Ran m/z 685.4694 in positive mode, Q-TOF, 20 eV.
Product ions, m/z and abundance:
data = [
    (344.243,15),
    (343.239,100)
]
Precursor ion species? [2M+H]+. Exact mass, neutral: 342.2307. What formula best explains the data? C21H30N2O2.
